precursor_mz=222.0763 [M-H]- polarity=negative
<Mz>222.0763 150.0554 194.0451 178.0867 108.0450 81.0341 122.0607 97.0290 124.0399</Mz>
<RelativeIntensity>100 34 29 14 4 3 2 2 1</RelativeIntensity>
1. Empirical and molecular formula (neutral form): C11H13NO4
2. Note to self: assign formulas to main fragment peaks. 194.0451 C9H8NO4-, 178.0867 C10H12NO2-, 150.0554 C8H8NO2-, 108.0450 C6H6NO-, 81.0341 C5H5O-
3. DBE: 6
4. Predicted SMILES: C1(NC(=O)c2ccoc2C)(C(=O)O)CCC1
5. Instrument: Orbitrap ID-X
6. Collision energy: 20% (normalized)
